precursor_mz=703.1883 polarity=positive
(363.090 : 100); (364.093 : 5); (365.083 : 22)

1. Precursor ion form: [2M+Na]+
2. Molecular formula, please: C16H18ClFN2O3
3. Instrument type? Bruker timsTOF Pro 2
4. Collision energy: 40 eV
5. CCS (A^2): 242.1
